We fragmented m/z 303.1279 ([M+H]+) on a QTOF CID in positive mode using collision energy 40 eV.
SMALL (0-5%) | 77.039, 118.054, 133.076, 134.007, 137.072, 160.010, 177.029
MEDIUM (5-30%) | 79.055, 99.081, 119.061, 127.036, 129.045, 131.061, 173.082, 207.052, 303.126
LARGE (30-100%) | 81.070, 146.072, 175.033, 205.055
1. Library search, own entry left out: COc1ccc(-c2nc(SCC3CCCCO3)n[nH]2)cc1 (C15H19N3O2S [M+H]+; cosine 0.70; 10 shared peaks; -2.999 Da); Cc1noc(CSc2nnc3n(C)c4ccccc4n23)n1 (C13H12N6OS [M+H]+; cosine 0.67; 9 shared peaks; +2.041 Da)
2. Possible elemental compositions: C15H18N4OS (+1.6 ppm), C10H22O10 (-2.2 ppm), C12H16F6N2 (-3.8 ppm), C12H16F2N4O3 (+5.2 ppm); 40 CHNOPSFCl formulas within 10 ppm
3. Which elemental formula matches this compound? C15H18N4OS
4. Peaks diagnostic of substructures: 77.039 = phenyl
5. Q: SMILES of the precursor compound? Cn1c2ccccc2n2c(SCC3CCCCO3)nnc12
